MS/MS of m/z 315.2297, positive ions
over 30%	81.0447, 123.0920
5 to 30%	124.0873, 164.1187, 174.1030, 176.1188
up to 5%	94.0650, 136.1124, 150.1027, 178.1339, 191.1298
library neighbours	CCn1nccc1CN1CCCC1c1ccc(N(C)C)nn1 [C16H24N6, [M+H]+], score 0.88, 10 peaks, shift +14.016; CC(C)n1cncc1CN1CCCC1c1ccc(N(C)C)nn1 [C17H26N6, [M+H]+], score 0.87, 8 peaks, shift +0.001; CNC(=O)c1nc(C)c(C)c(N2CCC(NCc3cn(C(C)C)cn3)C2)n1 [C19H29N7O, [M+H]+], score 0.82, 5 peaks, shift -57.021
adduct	[M+H]+
formula	C17H26N6
groups	tertiary amine, pyrrolidine, pyrazole
smiles	CC(C)n1nccc1CN1CCCC1c1ccc(N(C)C)nn1
instrument	Bruker timsTOF Pro 2
collision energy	40 eV
ccs	172.1
